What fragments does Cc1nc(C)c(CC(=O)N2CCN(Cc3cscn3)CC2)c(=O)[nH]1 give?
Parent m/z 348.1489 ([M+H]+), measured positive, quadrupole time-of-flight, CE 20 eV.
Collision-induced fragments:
Mass       Rel. Int.  Annotation
348.1490   46         C16H22N5O2S+
186.0863   6
184.0907   100        C8H14N3S+
165.0664   43         C8H9N2O2+
137.0717   9          C7H9N2O+
